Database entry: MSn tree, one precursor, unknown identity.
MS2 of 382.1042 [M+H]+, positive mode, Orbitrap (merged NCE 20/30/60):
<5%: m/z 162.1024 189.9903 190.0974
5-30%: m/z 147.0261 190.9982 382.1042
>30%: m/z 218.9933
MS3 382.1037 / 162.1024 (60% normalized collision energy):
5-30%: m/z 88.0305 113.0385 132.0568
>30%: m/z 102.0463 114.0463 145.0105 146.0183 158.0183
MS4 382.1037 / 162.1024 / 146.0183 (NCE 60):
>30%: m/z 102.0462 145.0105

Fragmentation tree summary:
C20H20N3OS2+, minus C11H8OS2 gives C9H12N3+
{"formula": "C20H19N3OS2", "smiles": "n1ccccc1N1CCN(C(=O)c2cc3c(s2)-c2ccsc2CC3)CC1", "name": "4,5-dihydrothieno[2,3-e][1]benzothiophen-2-yl[4-(2-pyridyl)piperazino]methanone"}
